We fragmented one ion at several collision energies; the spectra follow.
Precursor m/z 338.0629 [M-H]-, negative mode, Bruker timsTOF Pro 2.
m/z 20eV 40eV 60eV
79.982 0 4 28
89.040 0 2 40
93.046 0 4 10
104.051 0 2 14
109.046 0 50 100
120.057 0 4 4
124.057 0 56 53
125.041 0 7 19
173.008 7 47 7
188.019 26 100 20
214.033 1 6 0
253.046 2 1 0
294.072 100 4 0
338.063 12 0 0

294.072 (C13H13FN3O2S-) is most intense at low collision energy but is overtaken by 109.046 (C7H6F-) at high collision energy.
1. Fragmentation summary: 294.072 C13H13FN3O2S-, 188.019 C7H7FNO2S-, 173.008 C7H6FO2S-, 109.046 C7H6F-, 89.040 C7H5-, 79.982 H2NO2S-
2. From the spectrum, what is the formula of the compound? C14H14FN3O4S
3. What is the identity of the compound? 3-[1-(3-fluoro-4-methylbenzenesulfonyl)azetidin-3-yl]-1H-pyrazole-5-carboxylic acid
4. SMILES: OC(=O)c1cc(C2CN(S(=O)(=O)c3ccc(C)c(F)c3)C2)n[nH]1
